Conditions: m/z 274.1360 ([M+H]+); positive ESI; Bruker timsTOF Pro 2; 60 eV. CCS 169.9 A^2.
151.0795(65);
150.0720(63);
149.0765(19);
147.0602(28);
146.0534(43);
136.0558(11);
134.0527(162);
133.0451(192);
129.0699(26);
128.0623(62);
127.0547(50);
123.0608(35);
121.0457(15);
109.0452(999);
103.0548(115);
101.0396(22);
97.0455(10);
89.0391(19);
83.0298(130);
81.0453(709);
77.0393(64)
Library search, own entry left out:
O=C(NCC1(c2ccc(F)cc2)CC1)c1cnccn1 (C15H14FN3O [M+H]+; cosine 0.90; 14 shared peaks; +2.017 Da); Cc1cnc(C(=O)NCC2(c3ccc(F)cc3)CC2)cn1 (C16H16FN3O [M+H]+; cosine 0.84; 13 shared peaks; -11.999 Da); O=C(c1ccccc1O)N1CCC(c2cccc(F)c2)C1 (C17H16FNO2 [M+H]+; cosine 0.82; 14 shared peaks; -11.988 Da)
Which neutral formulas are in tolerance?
C12H17F2N3O2 (-0.6 ppm), C7H18ClF2N7 (+2.5 ppm), C15H16FN3O (+3.6 ppm), C8H13F2N9 (+9.2 ppm); 15 CHNOPSFCl formulas within 10 ppm
Formula:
C15H16FN3O
Annotated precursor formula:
C15H17FN3O+
Canonical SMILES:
CC1(c2ccc(F)cc2)CC1NC(=O)Cc1ccn[nH]1
